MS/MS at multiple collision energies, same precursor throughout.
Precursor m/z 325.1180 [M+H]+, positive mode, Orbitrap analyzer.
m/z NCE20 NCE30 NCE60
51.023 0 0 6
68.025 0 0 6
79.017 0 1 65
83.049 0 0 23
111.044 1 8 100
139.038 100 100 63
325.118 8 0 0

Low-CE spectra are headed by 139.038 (C7H7O3+); high-CE spectra are headed by 111.044 (C6H7O2+).
Formula	C18H16N2O4
Smiles	COC(=O)c1ccc(Cn2cnc(-c3ccc(C)cc3)cc2=O)o1
